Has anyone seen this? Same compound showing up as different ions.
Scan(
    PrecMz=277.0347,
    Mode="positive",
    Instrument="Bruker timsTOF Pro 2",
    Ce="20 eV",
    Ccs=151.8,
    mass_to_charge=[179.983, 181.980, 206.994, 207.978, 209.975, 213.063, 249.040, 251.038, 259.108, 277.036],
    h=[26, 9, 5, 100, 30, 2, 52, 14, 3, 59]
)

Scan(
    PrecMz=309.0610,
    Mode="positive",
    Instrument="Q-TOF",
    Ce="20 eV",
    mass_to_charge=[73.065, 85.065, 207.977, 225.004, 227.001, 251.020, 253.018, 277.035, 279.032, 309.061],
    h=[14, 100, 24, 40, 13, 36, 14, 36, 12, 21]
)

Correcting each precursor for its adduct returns 308.0536 from 277.0347 as [M+H-CH3OH]+; 308.0537 from 309.0610 as [M+H]+.
Question: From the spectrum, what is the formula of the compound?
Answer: C12H12ClF3N2O2
Question: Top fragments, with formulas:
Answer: from the [M+H]+ precursor, 277.035 C11H9ClF3N2O+; 251.020 C9H7ClF3N2O+; 225.004 C7H5ClF3N2O+; 207.977 C7H2ClF3NO+; 85.065 C5H9O+
Question: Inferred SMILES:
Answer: COC1(C)CC1NC(=O)c1ncc(C(F)(F)F)cc1Cl
